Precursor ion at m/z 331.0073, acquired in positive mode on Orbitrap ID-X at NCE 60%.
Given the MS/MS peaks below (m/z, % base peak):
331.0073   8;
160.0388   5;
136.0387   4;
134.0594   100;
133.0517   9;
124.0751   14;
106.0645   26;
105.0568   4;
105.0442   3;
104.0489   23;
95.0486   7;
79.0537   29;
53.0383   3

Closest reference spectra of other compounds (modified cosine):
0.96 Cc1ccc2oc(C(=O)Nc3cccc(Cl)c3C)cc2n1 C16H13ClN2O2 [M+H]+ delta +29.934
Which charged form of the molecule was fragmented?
[M+H]+
Neutral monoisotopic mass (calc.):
330.0004
Deduce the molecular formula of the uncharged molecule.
C15H11BrN2O2
Ring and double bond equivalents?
11
Moieties:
amide, benzene ring, pyridine, furan, aryl bromide
Structural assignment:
Cc1ccc2oc(C(=O)Nc3cccc(Br)c3)cc2n1
